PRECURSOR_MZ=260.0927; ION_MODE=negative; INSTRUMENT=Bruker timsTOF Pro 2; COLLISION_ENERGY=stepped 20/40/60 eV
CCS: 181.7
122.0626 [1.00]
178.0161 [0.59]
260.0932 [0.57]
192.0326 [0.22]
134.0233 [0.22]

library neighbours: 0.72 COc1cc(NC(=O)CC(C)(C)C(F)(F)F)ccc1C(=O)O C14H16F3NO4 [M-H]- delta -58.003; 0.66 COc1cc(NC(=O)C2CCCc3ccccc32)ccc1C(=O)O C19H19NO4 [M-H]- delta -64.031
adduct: [M-H]-
neutral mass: 261.1001
candidate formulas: C14H15NO4 (-0.5 ppm), C7H15N7O2S (-3.1 ppm), C15H16FNS (+4.7 ppm), C10H11N7O2 (+9.8 ppm); 18 CHNOPSFCl formulas within 10 ppm
formula: C14H15NO4
fragments: 192.0326 C9H6NO4-, 178.0161 C8H4NO4-, 122.0626 C7H8NO-
groups: carboxylic acid, amide, methoxy, benzene ring
name: 4-(cyclopent-3-ene-1-amido)-2-methoxybenzoic acid
smiles: COc1cc(NC(=O)C2CC=CC2)ccc1C(=O)O
